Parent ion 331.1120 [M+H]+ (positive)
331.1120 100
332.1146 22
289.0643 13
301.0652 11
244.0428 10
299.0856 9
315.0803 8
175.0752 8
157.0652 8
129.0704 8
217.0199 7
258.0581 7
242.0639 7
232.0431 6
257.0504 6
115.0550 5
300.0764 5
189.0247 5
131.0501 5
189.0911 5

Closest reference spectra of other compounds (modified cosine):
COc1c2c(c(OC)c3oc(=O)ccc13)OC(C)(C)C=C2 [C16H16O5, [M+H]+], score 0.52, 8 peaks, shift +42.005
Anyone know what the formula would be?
C17H18N2O3S
Main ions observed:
301.0652 C15H13N2O3S+; 289.0643 C14H13N2O3S+; 244.0428 C13H10NO2S+
Annotation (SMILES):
C=CCc1cc(C=Cc2ncc(C(=O)NC)s2)cc(OC)c1O
Instrument:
Bruker timsTOF Pro 2
CE:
stepped 20/40/60 eV
CCS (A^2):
178.7
